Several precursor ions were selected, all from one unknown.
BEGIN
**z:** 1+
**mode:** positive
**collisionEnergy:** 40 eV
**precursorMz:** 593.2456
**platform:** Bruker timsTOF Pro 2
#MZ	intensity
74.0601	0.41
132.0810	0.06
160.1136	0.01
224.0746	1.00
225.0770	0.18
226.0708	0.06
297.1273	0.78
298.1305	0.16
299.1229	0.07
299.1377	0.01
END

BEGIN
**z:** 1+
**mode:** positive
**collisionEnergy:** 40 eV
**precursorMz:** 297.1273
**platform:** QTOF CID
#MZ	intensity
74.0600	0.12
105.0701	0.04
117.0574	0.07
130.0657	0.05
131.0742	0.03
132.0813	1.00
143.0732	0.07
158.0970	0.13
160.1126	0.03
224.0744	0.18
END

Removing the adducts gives 296.1192 from 593.2456 as [2M+H]+, 296.1200 from 297.1273 as [M+H]+.
FORMULA: C14H20N2O3S
FRAGMENTS: from the [M+H]+ precursor, 224.0744 C11H14NO2S+, 158.0970 C11H12N+, 132.0813 C9H10N+, 117.0574 C8H7N+, 74.0600 C3H8NO+
SMILES: CC(=O)N(C)C(C)c1cccc(N2CCCS2(=O)=O)c1
NAME: N-{1-[3-(1,1-dioxo-1lambda6,2-thiazolidin-2-yl)phenyl]ethyl}-N-methylacetamide
